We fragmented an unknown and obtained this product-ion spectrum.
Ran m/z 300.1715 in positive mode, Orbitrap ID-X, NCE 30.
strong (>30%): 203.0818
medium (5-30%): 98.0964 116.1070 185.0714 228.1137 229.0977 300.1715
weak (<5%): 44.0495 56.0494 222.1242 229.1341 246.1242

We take [M+H]+, so the intact neutral weighs 300.1715 - 1.0073 = 299.1642 Da.
5 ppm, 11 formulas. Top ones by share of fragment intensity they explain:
C9H23ClFN7O +1.9 ppm, 100%
C8H23FN7O2P +2.5 ppm, 100%
C17H21N3O2 +2.8 ppm, 100%
C14H25ClF3N +4.9 ppm, 70%
Coverage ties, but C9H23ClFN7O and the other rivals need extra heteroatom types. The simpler C17H21N3O2 is right (+2.8 ppm; RDBE 9).
Fragment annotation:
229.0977 C13H13N2O2+, loss of C4H9N
228.1137 C13H14N3O+, loss of C4H8O
203.0818 C11H11N2O2+, loss of C6H11N
185.0714 C11H9N2O+, loss of C6H13NO
116.1070 C6H14NO+, loss of C11H8N2O
98.0964 C6H12N+, loss of C11H10N2O2
Which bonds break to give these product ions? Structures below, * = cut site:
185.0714 *C(=O)c1cc(Cc2ccccc2)[nH]n1
116.1070 *N1CCOC(CC)C1
These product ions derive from n1[nH]c(Cc2ccccc2)cc1C(=O)N1CCOC(CC)C1, molecular formula C17H21N3O2.
